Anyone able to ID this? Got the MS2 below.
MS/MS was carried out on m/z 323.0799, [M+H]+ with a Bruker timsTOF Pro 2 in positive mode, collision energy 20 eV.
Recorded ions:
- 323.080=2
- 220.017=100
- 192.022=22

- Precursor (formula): C15H16ClN2O4+
- Major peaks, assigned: 220.017 C11H7ClNO2+; 192.022 C10H7ClNO+
- The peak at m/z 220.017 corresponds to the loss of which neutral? C4H9NO2
- State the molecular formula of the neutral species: C15H15ClN2O4
- List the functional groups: carboxylic acid, amide, benzene ring, pyridine, aryl chloride
- Enter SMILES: CCC(NC(=O)COc1ccc(Cl)c2cccnc12)C(=O)O
